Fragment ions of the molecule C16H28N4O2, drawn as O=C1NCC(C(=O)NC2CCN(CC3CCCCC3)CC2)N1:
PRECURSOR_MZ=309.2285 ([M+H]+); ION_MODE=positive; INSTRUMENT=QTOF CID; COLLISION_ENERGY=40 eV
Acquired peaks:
[309.2292=427 [C16H29N4O2+]|292.2028=59 [C16H26N3O2+]|280.2027=503 [C15H26N3O2+]|223.1809=134 [C13H23N2O+]|213.1353=201 [C9H17N4O2+]|196.1083=90 [C9H14N3O2+]|184.1085=371 [C8H14N3O2+]|180.1751=1000 [C12H22N+]|178.1597=99 [C12H20N+]|167.0819=337 [C8H11N2O2+]|139.0507=28 [C6H7N2O2+]|127.0871=36 [C6H11N2O+]|126.1285=30 [C8H16N+]|98.0970=691 [C6H12N+]|97.1018=123 [C7H13+]|95.0860=49 [C7H11+]|86.0971=33 [C5H12N+]|85.0403=50 [C3H5N2O+]|84.0815=311 [C5H10N+]|70.0660=30 [C4H8N+]]
